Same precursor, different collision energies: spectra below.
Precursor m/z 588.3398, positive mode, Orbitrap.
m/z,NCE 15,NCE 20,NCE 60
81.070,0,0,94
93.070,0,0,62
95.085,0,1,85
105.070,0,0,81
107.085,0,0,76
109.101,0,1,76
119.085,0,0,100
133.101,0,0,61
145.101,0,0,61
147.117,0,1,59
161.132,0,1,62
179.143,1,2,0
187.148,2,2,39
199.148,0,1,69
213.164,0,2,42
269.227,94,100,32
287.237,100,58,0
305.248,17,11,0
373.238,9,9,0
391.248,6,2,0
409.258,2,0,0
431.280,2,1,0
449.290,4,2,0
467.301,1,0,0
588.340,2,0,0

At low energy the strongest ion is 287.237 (C20H31O+), but at high energy 119.085 (C9H11+) outgrows it.
adduct	[M+NH4]+
fragments	305.248 C20H33O2+; 287.237 C20H31O+; 269.227 C20H29+; 213.164 C16H21+; 199.148 C15H19+; 187.148 C14H19+; 161.132 C12H17+; 147.117 C11H15+
formula	C29H46O11
class	Terpene glycosides
smiles	C=C1C(OC2OC(CO)C(O)C(O)C2O)CC2C(C)(C)C(O)CCC2(C)C1CCC(C)=CCOC(=O)CC(=O)O
